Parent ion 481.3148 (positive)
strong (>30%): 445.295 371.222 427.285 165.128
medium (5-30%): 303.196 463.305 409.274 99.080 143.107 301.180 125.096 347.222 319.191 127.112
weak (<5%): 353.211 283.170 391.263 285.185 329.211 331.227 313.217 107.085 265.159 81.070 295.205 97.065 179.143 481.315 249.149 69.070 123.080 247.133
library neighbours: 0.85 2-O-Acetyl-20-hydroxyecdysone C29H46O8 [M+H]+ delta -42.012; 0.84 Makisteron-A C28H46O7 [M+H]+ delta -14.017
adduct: [M+H]+
candidate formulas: C26H39F3N4O (-0.2 ppm), C28H45FO3S (+0.4 ppm), C27H44O7 (-2.5 ppm), C23H40F4N4O2 (-2.5 ppm), C23H40N6O5 (+3.1 ppm); 40 CHNOPSFCl formulas within 5 ppm
formula: C27H44O7
fragments: 445.295 C27H41O5+; 427.285 C27H39O4+; 371.222 C23H31O4+
rdbe: 6
instrument: Orbitrap ID-X
collision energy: NCE 20
